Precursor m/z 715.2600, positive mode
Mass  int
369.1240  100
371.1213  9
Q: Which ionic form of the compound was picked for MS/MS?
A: [2M+Na]+
Q: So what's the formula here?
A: C18H22N2O3S
Q: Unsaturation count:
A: 9
Q: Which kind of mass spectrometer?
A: Bruker timsTOF Pro 2
Q: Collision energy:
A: 20/40/60 eV combined
Q: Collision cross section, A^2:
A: 264.2
